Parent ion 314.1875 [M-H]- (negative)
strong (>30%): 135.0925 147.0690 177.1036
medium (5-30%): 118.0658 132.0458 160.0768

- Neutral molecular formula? C18H25N3O2
- Main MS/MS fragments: 177.1036 C10H13N2O-; 160.0768 C10H10NO-; 147.0690 C9H9NO-; 135.0925 C8H11N2-; 132.0458 C8H6NO-; 118.0658 C8H8N-
- Seeing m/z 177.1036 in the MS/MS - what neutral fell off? C8H11NO
- Substructure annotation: amide; urea; benzene ring
- What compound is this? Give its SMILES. c1cc(CCNC(=O)NC(C2CC2)C2CC2)ccc1NC(C)=O
- Instrument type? Bruker timsTOF Pro 2
- Which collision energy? 40 eV
- CCS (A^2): 174.7
